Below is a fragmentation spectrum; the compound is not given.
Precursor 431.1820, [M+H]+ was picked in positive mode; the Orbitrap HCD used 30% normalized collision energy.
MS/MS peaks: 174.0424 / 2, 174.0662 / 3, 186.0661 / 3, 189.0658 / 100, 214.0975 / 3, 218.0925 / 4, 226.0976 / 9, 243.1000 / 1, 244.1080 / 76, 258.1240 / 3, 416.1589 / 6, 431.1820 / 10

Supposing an [M+H]+ ion, M works out to 431.1820 - 1.0073 = 430.1747 Da.
Considering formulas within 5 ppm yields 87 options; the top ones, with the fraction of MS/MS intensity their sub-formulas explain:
C19H26F3N4O2P +0.4 ppm, 100%
C18H23ClN10O +0.6 ppm, 100%
C17H23N10O2P +1.0 ppm, 100%
C23H22N6O3 -1.4 ppm, 100%
C18H22F4N6O2 +1.6 ppm, 100%
Result: C23H22N6O3 (-1.4 ppm, RDBE 16). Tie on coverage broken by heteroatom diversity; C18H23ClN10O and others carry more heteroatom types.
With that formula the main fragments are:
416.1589 C22H20N6O3+, loss of a methyl radical (CH3)
244.1080 C13H14N3O2+, loss of C10H9N3O
226.0976 C13H12N3O+, loss of C10H11N3O2
218.0925 C11H12N3O2+, loss of C12H11N3O
189.0658 C10H9N2O2+, loss of C13H14N4O
186.0661 C10H8N3O+, loss of C13H15N3O2
174.0662 C9H8N3O+, loss of C14H15N3O2
Likely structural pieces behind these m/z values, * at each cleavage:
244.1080 *C1CN(C(=O)c2ccc3c(OC)n(C)nc3c2)C1
189.0658 *C(=O)c1ccc2c(OC)n(C)nc2c1
186.0661 *Cn1nc(-c2cccnc2)ccc1=O
174.0662 *n1nc(-c2cccnc2)ccc1=O
Structure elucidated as COc1c2ccc(C(=O)N3CC(Cn4nc(-c5cccnc5)ccc4=O)C3)cc2nn1C; its formula is C23H22N6O3.
